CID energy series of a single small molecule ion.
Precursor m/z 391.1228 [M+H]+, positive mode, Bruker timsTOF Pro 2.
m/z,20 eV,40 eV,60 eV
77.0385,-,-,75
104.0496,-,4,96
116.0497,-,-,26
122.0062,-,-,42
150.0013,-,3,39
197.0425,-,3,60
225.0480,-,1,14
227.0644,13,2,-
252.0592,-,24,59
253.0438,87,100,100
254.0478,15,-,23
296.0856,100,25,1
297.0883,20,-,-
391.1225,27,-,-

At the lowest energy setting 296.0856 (C16H14N3OS+) is the base peak; at the highest, 253.0438 (C14H9N2OS+) is.
Formula	C21H18N4O2S
Smiles	O=C(NCCn1ccccc1=O)c1cn(-c2ccccc2)nc1-c1cccs1
